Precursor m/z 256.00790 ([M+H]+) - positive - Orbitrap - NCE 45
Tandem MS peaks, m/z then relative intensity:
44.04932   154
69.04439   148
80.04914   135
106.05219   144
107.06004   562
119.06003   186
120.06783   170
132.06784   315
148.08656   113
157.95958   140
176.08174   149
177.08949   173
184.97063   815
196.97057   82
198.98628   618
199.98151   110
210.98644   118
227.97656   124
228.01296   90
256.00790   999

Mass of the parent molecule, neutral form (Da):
255.0007
Give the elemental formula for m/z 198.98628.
C7H8BrN2+
Which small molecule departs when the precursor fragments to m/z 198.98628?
C2H3NO
Which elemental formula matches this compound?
C9H10BrN3O
Functional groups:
lactam; aniline nitrogen; pyridine; piperazine; aryl bromide
Assigned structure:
N1(c2cncc(Br)c2)CCNC(=O)C1
